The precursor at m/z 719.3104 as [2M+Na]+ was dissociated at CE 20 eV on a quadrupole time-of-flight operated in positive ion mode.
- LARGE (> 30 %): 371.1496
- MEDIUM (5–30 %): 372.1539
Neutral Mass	348.1598
Formula	C17H21FN4O3
